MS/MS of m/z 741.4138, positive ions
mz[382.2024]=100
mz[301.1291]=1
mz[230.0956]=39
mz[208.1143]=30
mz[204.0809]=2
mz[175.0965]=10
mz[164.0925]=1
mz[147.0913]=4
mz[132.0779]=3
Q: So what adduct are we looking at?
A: [2M+Na]+
Q: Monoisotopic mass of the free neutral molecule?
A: 359.2121
Q: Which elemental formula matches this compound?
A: C19H26FN5O
Q: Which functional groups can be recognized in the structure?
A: tertiary amine, benzene ring, morpholine, aryl fluoride
Q: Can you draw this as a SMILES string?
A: CC(c1nnnn1C1CCCCC1)N1CCOC(c2ccccc2F)C1
Q: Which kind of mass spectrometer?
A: Bruker timsTOF Pro 2
Q: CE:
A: 60 eV
Q: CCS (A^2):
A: 275.3
